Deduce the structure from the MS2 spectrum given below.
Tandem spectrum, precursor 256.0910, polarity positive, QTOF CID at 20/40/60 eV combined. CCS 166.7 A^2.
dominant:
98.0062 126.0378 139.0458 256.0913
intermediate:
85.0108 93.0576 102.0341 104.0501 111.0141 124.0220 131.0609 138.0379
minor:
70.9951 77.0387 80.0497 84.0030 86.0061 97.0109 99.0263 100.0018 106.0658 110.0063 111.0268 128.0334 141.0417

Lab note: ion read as [M+H]+, so M = 256.0910 - 1.0073 = 255.0837 Da.
Got 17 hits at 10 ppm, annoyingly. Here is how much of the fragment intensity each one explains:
C11H14FN3OS -1.7 ppm, 97%
C14H13N3S +2.8 ppm, 97%
C13H18ClNS -4.4 ppm, 90%
C8H15F2N3O2S -6.2 ppm, 71%
Equal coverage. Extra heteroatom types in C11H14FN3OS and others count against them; C14H13N3S stands (+2.8 ppm, RDBE 10).
How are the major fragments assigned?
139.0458 C7H9NS+, loss of C7H5N2
138.0379 C7H8NS+, loss of C7H6N2
131.0609 C8H7N2+, loss of C6H7NS
126.0378 C6H8NS+, loss of C8H6N2
124.0220 C6H6NS+, loss of C8H8N2
104.0501 C7H6N+, loss of C7H8N2S
102.0341 C7H4N+, loss of C7H10N2S
98.0062 C4H4NS+, loss of C10H10N2
93.0576 C6H7N+, loss of C8H7N2S
Suggested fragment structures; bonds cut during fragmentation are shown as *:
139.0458 *Cc1cnc(C2CC2)s1
138.0379 *Cc1cnc(C2CC2)s1
131.0609 *CNc1ccc(C#N)cc1
126.0378 *c1cnc(C2CC2)s1
Structure: N#Cc1ccc(NCc2cnc(C3CC3)s2)cc1 (C14H13N3S).
